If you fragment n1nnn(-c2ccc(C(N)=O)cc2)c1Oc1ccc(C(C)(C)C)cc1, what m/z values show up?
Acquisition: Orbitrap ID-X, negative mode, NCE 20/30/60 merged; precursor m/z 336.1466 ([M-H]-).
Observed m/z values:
336.1467 100.0 C18H18N5O2-
308.1405 27.0
292.1085 20.9 C17H14N3O2-
265.1339 8.2
249.1024 9.4
176.0460 13.4
159.0433 18.8
133.0397 7.6
119.0244 16.3
116.0374 47.6
41.9981 70.5 CNO-
